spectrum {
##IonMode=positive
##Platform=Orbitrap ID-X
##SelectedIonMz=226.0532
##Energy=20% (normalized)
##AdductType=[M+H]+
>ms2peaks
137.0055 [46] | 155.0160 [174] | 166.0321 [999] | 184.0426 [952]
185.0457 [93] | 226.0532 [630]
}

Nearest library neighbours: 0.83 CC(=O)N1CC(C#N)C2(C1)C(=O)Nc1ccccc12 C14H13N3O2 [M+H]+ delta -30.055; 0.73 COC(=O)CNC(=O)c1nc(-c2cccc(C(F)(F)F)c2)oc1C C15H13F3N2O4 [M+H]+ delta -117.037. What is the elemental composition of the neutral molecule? C10H11NO3S. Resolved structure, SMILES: c12sc(C(=O)O)cc1CN(C(C)=O)CC2. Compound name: 5-acetyl-4H,5H,6H,7H-thieno[3,2-c]pyridine-2-carboxylic acid.
